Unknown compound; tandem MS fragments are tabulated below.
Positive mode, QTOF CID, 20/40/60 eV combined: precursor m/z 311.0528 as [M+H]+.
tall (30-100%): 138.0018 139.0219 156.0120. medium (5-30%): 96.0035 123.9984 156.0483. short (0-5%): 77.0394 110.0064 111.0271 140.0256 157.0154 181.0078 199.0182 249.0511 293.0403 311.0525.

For [M+H]+ the neutral molecule weighs 311.0528 - 1.0073 = 310.0455.
85 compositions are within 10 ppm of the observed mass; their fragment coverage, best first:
C8H9F3N6O2S -1.5 ppm, 100%
C11H8F2N6OS +2.2 ppm, 100%
C13H14N2O3S2 +3.0 ppm, 100%
C11H11N4O5P -3.8 ppm, 100%
The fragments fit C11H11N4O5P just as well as C13H14N2O3S2, but the true formula is C13H14N2O3S2 (+3.0 ppm, RDBE 8).
Interpretation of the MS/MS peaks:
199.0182 C7H7N2O3S+, loss of C6H8S
181.0078 C7H5N2O2S+, loss of C6H10OS
156.0483 C7H10NOS+, loss of C6H5NO2S
156.0120 C6H6NO2S+, loss of C7H9NOS
139.0219 C7H7OS+, loss of C6H8N2O2S
138.0018 C6H4NOS+, loss of C7H11NO2S
123.9984 C6H4OS+, loss of C7H11N2O2S
110.0064 C5H4NS+, loss of C8H11NO3S
96.0035 C5H4S+, loss of C8H11N2O3S
Fragment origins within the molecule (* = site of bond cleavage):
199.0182 *C(=O)NCCc1nc(C(=O)O)cs1
181.0078 *C(=O)NCCc1nc(C(*)=O)cs1
156.0483 *NC(=O)c1ccc(CC)s1
156.0120 *CCc1nc(C(=O)O)cs1
What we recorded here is 2-{2-[(5-ethylthiophen-2-yl)formamido]ethyl}-1,3-thiazole-4-carboxylic acid, with formula C13H14N2O3S2 and SMILES c1cc(C(=O)NCCc2nc(C(=O)O)cs2)sc1CC.
